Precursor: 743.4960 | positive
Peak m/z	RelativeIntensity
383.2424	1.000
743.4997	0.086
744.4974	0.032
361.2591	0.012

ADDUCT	[2M+Na]+
NEUTRAL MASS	360.2525
FORMULA	C20H32N4O2
INSTRUMENT	Bruker timsTOF Pro 2
COLLISION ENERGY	20 eV
CCS	273.8
